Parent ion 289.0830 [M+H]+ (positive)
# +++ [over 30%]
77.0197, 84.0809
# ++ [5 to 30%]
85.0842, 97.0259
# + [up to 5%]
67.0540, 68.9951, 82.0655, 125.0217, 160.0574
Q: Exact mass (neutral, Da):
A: 288.0755
Q: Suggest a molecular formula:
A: C9H15F3N2O3S
Q: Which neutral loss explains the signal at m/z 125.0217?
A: C5H12N2O2S
Q: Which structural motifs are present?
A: amide; sulfonamide; piperidine; trifluoromethyl
Q: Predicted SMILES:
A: C1(S(N)(=O)=O)CCCN(C(=O)CCC(F)(F)F)C1
Q: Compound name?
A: 1-(4,4,4-trifluorobutanoyl)piperidine-3-sulfonamide
Q: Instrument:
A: Bruker timsTOF Pro 2
Q: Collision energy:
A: 60 eV
Q: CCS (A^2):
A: 151.1
